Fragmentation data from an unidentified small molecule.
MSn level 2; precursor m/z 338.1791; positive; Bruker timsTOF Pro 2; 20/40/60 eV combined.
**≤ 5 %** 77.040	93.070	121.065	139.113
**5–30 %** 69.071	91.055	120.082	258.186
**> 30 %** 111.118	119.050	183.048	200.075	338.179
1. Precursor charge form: [M+H]+
2. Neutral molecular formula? C18H27NO3S
3. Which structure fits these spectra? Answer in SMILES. CCC1CCC(C(=O)NCc2ccccc2CS(C)(=O)=O)CC1
